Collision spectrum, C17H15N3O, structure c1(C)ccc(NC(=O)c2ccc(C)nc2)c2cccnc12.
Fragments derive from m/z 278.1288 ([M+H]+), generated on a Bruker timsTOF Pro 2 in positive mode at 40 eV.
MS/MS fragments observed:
92.0501 : 392 C6H6N+
117.0578 : 23
120.0450 : 377 C7H6NO+
130.0661 : 68 C9H8N+
131.0733 : 78
145.0527 : 41
157.0768 : 310 C10H9N2+
158.0846 : 999 C10H10N2+
160.0764 : 393
185.0720 : 59 C11H9N2O+
278.1296 : 151 C17H16N3O+
CCS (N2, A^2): 169.6
